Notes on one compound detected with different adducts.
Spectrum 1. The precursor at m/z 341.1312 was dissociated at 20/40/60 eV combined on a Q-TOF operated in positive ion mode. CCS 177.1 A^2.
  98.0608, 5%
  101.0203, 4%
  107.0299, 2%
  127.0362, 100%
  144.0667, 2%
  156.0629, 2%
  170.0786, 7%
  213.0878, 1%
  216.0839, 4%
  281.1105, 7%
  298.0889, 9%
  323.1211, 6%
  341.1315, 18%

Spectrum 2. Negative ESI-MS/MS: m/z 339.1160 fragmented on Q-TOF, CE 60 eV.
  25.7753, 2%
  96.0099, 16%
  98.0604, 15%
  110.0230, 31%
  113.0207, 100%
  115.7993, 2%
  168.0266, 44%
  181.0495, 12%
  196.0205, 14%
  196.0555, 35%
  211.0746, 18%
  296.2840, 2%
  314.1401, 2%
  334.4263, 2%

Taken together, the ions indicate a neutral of 340.1239 from 341.1312 as [M+H]+; 340.1233 from 339.1160 as [M-H]-.
{"formula": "C16H18F2N2O4", "fragments": "from the [M-H]- precursor, 181.0495 C9H9O4-; 168.0266 C8H4F2NO-; 113.0207 C6H3F2-; 110.0230 C5H4NO2-; 98.0604 C5H8NO-", "smiles": "CN1CC(C(=O)N(CCC(=O)O)Cc2ccc(F)c(F)c2)CC1=O"}
